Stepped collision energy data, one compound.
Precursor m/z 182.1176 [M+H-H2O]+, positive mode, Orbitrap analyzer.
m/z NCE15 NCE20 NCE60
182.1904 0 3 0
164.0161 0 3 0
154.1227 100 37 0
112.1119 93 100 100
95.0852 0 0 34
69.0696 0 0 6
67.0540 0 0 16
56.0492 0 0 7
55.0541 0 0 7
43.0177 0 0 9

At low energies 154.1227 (C9H16NO+) dominates the spectrum; 112.1119 (C7H14N+) does so at high energies.
What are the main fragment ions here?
154.1227 C9H16NO+; 112.1119 C7H14N+; 95.0852 C7H11+; 67.0540 C5H7+
What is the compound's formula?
C10H17NO3
Report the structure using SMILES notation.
CC(=O)NC1(C(=O)O)CCCCCC1
